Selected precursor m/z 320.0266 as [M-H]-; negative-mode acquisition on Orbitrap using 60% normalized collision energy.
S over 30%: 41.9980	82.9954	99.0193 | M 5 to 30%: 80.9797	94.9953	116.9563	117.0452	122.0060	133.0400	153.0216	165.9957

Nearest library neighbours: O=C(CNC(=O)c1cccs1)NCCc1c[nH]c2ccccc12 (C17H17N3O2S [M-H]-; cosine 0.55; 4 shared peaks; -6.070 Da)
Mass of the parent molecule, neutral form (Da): 321.0339
Provide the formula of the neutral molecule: C14H12ClN3O2S
Assigned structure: O=C(CNC(=O)c1cccs1)NN=Cc1cccc(Cl)c1
